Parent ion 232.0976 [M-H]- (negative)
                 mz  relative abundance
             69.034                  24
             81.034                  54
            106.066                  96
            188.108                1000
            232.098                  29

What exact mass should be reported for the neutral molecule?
233.1052
Formula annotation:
C13H15NO3
Structure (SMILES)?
Cc1ccccc1N1CC(C(=O)O)CCC1=O
Instrument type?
Orbitrap ID-X
Collision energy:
NCE 30
